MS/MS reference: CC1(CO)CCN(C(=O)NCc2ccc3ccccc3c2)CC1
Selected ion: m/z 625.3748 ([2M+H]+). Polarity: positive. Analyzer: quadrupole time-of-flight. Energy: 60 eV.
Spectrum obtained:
MINOR: 70.065 [C4H8N+]
INTERMEDIATE: 112.113 [C7H14N+] / 156.102 [C8H14NO2+] / 313.193 [C19H25N2O2+]
DOMINANT: 130.123 [C7H16NO+] / 141.070 [C11H9+]
